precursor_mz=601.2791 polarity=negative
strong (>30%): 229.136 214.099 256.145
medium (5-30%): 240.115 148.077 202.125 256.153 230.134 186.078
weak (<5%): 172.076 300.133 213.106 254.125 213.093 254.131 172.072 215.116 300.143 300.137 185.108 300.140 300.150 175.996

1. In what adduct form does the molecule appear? [2M-H]-
2. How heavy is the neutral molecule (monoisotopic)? 301.1426
3. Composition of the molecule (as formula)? C16H19N3O3
4. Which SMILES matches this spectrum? Cc1cc(C)cc(C(=O)Nc2cnn(C(C)(C)C(=O)O)c2)c1
5. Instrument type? Bruker timsTOF Pro 2
6. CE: 60 eV
7. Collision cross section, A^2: 242.8
